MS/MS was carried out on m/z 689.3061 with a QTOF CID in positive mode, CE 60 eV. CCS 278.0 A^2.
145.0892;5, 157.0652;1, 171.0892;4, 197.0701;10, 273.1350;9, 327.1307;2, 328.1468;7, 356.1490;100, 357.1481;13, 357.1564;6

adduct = [2M+Na]+
neutral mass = 333.1590
formula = C19H19N5O
smiles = Cc1cccc(-n2cc(C(=O)NCC3(c4ccccn4)CC3)nn2)c1
